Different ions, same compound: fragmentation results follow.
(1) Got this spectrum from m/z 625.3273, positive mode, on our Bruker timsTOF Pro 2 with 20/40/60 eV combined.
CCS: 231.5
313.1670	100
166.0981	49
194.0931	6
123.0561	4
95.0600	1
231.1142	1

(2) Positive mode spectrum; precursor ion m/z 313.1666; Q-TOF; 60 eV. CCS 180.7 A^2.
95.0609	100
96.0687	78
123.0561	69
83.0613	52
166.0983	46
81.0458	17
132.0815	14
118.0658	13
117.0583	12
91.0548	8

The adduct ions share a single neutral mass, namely 312.1600 from 625.3273 as [2M+H]+, 312.1593 from 313.1666 as [M+H]+.
{"formula": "C17H20N4O2", "fragments": "from the [2M+H]+ precursor, 313.1670 C17H21N4O2+, 194.0931 C9H12N3O2+, 166.0981 C8H12N3O+, 123.0561 C6H7N2O+", "smiles": "Cc1nccn1CC(=O)NC(C)C(=O)N1CCc2ccccc21"}
